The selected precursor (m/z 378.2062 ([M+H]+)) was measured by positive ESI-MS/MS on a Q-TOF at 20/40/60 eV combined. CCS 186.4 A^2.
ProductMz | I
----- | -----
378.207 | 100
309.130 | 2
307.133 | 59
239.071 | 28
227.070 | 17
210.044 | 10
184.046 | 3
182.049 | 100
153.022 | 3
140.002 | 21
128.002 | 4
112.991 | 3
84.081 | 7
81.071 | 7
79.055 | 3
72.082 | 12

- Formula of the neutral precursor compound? C19H28ClN5O
- Structure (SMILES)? CC1(N2CCCC2)CCN(C(=O)c2nc(N3CCCC3)ncc2Cl)CC1
- Known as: 5-chloro-4-[4-methyl-4-(pyrrolidin-1-yl)piperidine-1-carbonyl]-2-(pyrrolidin-1-yl)pyrimidine
